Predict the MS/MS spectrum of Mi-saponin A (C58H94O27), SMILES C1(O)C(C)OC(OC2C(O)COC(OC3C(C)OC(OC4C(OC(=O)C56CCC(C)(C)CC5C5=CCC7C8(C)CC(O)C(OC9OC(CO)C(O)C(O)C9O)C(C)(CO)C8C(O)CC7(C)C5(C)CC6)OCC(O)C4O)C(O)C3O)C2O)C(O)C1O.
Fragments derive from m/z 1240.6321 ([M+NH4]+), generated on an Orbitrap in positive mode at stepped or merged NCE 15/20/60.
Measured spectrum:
above 30% of base peak	83.049, 97.028, 111.044, 129.054, 225.076, 243.086, 279.108, 293.124, 309.118, 439.320, 451.321, 469.332
